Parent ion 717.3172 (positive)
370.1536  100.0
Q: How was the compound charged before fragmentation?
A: [2M+Na]+
Q: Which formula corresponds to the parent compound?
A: C21H21N3O2
Q: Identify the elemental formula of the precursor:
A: C42H42N6NaO4+
Q: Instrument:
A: Bruker timsTOF Pro 2
Q: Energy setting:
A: 40 eV
Q: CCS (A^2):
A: 260.8
